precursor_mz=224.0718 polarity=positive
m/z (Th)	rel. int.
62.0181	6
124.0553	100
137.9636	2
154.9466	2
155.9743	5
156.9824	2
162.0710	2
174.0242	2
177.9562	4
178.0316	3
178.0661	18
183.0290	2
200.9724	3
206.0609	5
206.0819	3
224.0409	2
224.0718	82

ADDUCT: [M+H]+
NEUTRAL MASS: 223.0645
FORMULA: C11H10FNO3
FRAGMENTS: 206.0609 C11H9FNO2+, 178.0661 C10H9FNO+, 124.0553 C7H7FN+
SMILES: O=C(O)C1CC(=O)N(c2cccc(F)c2)C1
INSTRUMENT: Orbitrap ID-X
COLLISION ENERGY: NCE 20
